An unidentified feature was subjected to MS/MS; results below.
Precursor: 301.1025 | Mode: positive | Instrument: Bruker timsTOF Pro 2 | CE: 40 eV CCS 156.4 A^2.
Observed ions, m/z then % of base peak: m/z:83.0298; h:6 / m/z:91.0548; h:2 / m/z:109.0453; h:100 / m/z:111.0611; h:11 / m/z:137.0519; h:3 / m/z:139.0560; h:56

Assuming [M+H]+, what neutral mass results? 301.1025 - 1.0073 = 300.0952 Da.
Elemental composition C13H17FN2O3S (+2.8 ppm, RDBE 6), picked from 47 formulas within 10 ppm.
Explaining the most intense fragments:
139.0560 C8H8FO+, loss of C5H10N2O2S
111.0611 C7H8F+, loss of C6H10N2O3S
109.0453 C7H6F+, loss of C6H12N2O3S; fluorobenzyl
83.0298 C5H4F+, loss of C8H14N2O3S
Candidate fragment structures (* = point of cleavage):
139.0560 *Cc1cc(F)ccc1OC
111.0611 *Cc1cc(F)ccc1*
109.0453 *Cc1cc(F)ccc1*
Assigned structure CCNC(=O)NC(=O)CSCc1cc(F)ccc1OC; molecular formula C13H17FN2O3S.
